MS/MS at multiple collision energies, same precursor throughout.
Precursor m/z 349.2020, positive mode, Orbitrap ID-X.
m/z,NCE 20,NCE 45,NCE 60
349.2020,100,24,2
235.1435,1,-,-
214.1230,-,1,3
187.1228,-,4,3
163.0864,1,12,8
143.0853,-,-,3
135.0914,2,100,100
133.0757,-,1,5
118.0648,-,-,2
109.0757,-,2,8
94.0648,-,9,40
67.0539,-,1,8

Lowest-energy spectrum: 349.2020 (C21H25N4O+) on top. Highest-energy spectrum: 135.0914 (C8H11N2+) on top.
Q: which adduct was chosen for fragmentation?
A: [M+H]+
Q: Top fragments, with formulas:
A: 163.0864 C9H11N2O+, 135.0914 C8H11N2+, 94.0648 C6H8N+
Q: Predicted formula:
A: C21H24N4O
Q: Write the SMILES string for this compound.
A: Cc1nc2c([nH]1)CC(C(=O)N1CCC(C#N)(c3ccccc3)CC1)CC2
